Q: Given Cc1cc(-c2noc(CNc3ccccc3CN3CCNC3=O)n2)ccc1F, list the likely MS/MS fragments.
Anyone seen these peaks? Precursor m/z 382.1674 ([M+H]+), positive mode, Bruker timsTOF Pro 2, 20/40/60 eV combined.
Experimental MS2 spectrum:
91.055 498
99.056 593 C4H7N2O+
117.058 76
118.066 999
163.068 109 C9H8FN2+
204.114 100
239.099 91
268.126 764 C16H15FN3+
296.120 733 C17H15FN3O+
